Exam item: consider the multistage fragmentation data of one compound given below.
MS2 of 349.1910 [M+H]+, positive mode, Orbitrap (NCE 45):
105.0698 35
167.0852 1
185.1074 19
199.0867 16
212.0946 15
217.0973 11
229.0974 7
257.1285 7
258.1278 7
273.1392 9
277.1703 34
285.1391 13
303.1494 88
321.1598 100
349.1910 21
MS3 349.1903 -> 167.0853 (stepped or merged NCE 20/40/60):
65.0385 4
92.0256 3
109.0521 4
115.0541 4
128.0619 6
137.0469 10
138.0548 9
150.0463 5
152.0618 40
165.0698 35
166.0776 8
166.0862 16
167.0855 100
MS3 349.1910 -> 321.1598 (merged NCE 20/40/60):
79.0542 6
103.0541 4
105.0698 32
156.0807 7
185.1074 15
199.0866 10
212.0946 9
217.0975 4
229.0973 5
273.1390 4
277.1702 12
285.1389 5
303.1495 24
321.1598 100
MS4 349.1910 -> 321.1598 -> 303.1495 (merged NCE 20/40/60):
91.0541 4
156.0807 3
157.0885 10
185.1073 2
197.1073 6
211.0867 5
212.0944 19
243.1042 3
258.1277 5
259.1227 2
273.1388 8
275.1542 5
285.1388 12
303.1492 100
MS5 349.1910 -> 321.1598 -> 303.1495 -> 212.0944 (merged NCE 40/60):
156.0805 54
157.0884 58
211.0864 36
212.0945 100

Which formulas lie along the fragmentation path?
C22H25N2O2+ -(C2H4)-> C20H21N2O2+ -(H2O)-> C20H19N2O+ -(C7H7)-> C13H12N2O+
- what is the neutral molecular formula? C22H24N2O2
- What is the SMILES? CCOC(=O)c1cnc2c(C)cc(C)cc2c1NCCc1ccccc1
